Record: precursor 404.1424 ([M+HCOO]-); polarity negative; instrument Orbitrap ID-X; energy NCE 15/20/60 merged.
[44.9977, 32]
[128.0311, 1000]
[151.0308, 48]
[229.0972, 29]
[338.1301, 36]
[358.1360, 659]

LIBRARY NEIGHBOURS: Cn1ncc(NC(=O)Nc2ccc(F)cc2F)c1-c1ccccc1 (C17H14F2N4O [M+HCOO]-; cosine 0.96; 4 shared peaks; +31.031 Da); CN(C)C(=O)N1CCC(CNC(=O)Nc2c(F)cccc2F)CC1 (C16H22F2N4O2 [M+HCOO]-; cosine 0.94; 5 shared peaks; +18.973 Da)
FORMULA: C19H19F2N3O2
FRAGMENTS: 358.1360 C19H18F2N3O2-, 151.0308 C7H4FN2O-, 128.0311 C6H4F2N-
SMILES: Cc1ccc(N2CC(CNC(=O)Nc3c(F)cccc3F)CC2=O)cc1
